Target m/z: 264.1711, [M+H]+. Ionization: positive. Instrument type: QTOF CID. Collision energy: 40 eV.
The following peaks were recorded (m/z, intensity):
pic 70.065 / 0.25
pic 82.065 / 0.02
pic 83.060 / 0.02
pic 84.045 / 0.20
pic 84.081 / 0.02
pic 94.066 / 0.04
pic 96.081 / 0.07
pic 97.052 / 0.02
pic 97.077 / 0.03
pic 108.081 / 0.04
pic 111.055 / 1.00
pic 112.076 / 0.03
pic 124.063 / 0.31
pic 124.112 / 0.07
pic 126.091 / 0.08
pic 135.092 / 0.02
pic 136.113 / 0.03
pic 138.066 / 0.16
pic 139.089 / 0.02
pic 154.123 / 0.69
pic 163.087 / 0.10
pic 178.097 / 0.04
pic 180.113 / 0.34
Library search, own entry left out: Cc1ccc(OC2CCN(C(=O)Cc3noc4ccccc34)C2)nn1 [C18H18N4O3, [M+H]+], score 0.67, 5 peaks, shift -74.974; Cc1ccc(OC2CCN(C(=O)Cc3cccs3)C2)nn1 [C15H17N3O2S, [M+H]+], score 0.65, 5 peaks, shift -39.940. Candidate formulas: C14H21N3O2 (+1.7 ppm), C11H22FN3O3 (-2.6 ppm), C12H26NO3P (-4.6 ppm), C13H26ClNO2 (-5.3 ppm), C7H18FN9O (+7.6 ppm); 7 CHNOPSFCl formulas within 10 ppm. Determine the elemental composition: C14H21N3O2. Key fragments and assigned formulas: 180.113 C9H14N3O+; 163.087 C9H11N2O+; 154.123 C9H16NO+; 138.066 C6H8N3O+; 124.063 C6H8N2O+; 111.055 C5H7N2O+; 84.045 C4H6NO+; 70.065 C4H8N+. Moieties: tertiary amine, morpholine, pyrimidine. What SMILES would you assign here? Cc1cc(O)nc(CN2CC(C)OC3(CCC3)C2)n1. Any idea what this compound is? 6-methyl-2-({6-methyl-5-oxa-8-azaspiro[3.5]nonan-8-yl}methyl)pyrimidin-4-ol.
